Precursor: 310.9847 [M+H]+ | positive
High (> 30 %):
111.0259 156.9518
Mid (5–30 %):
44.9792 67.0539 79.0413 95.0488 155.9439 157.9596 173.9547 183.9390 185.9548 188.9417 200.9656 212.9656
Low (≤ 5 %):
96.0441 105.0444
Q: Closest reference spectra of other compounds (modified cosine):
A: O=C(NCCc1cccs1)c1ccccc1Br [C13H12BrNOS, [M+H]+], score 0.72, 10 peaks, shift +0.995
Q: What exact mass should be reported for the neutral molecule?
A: 309.9775
Q: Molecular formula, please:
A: C12H11BrN2OS
Q: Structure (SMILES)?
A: O=C(NCCc1cccs1)c1cncc(Br)c1
Q: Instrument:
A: Orbitrap ID-X
Q: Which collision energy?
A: NCE 60%
